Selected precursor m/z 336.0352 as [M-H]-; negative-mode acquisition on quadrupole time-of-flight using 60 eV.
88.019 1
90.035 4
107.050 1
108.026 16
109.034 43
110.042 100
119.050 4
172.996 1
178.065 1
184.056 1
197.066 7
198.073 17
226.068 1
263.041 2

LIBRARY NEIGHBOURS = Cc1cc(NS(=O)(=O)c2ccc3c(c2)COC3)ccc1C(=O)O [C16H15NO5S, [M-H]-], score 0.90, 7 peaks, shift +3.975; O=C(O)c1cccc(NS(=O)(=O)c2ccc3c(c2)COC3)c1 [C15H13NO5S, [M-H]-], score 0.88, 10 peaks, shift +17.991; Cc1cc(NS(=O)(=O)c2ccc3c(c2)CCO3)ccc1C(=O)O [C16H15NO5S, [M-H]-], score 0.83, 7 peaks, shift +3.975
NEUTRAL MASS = 337.0420
FORMULA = C15H12FNO5S
SMILES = O=C(O)c1cc(F)ccc1NS(=O)(=O)c1ccc2c(c1)COC2
NAME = 2-(1,3-dihydro-2-benzofuran-5-sulfonamido)-5-fluorobenzoic acid
